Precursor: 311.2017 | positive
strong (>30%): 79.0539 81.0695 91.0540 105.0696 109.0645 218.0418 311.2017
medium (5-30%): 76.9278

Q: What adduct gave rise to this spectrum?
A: [M+H]+
Q: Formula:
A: C21H26O2
Q: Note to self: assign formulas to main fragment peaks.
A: 109.0645 C7H9O+; 81.0695 C6H9+; 79.0539 C6H7+
Q: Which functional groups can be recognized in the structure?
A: ketone, alcohol, alkyne, steroid-type tetracycle
Q: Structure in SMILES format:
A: C#CC1(O)C=CC2C3CCC4=CC(=O)CCC4C3CCC21CC
Q: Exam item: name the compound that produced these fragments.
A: Gestodene
Q: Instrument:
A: Orbitrap ID-X
Q: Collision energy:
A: NCE 20/60 merged
